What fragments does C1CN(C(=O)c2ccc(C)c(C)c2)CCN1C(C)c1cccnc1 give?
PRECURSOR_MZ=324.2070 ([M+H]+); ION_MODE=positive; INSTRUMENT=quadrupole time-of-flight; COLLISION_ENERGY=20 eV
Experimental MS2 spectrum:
(133.065,1000) (C9H9O+); (108.081,700) (C7H10N+); (219.150,435) (C13H19N2O+); (106.066,300) (C7H8N+); (324.208,202) (C20H26N3O+); (217.134,29) (C13H17N2O+); (105.071,28) (C8H9+)
